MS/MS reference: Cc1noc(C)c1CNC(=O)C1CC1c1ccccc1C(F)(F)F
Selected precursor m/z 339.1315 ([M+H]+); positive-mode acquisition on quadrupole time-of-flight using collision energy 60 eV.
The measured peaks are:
strong (>30%): 195.042 193.046 165.051 164.044 145.045 144.057 127.055 116.061 115.055 68.050
medium (5-30%): 173.040 152.050 147.060 142.066 125.039 82.065
